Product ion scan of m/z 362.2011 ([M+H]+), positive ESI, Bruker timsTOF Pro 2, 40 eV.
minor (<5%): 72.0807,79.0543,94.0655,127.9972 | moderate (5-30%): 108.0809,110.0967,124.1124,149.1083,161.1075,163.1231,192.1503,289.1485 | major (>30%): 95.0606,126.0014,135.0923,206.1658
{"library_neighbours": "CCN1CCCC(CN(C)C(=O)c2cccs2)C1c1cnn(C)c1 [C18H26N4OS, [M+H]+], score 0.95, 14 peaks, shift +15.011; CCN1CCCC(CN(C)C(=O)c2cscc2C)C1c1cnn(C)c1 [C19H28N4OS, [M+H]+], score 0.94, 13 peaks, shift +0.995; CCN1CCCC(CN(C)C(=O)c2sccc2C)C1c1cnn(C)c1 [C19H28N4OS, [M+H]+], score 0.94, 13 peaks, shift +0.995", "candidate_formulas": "C18H27N5OS (+0.5 ppm), C16H29FN3O3P (+2.1 ppm), C15H25F2N5O3 (+3.5 ppm), C19H28N3O2P (+5.3 ppm), C9H26F2N9O2P (+6.4 ppm); 38 CHNOPSFCl formulas within 10 ppm", "formula": "C18H27N5OS", "fragments": "206.1658 C12H20N3+, 161.1075 C10H13N2+, 149.1083 C9H13N2+, 135.0923 C8H11N2+, 126.0014 C5H4NOS+, 124.1124 C8H14N+, 110.0967 C7H12N+, 95.0606 C5H7N2+", "name": "N-{[(2R,3S)-1-ethyl-2-(1-methyl-1H-pyrazol-4-yl)piperidin-3-yl]methyl}-N,3-dimethyl-1,2-thiazole-4-carboxamide", "smiles": "CCN1CCCC(CN(C)C(=O)c2csnc2C)C1c1cnn(C)c1"}
